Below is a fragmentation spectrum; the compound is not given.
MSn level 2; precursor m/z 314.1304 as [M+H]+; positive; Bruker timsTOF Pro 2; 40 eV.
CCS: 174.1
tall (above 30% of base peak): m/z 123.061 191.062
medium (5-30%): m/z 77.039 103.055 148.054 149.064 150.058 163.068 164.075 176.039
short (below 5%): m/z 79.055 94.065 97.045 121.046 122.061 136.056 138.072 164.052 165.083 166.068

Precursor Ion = C17H17FN3O2+
Formula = C17H16FN3O2
Rdbe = 11
Smiles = Cc1cc(F)ccc1Cc1noc(-c2noc3c2CCCC3)n1
